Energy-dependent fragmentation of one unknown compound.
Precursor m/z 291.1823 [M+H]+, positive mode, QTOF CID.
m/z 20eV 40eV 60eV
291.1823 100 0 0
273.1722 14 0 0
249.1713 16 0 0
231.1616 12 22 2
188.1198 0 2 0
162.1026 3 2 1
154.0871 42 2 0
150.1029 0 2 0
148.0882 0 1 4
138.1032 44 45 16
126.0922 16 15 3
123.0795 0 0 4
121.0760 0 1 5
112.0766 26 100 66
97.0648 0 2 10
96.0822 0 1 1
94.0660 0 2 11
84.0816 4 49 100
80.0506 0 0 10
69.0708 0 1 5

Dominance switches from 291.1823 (C15H23N4O2+) to 84.0816 (C5H10N+) across the collision energy range.
What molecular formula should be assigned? C15H22N4O2. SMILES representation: CC(=O)N1CCCC(C(=O)Nc2cc(C3CC3)n(C)n2)C1. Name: 1-acetyl-N-(5-cyclopropyl-1-methyl-1H-pyrazol-3-yl)piperidine-3-carboxamide.
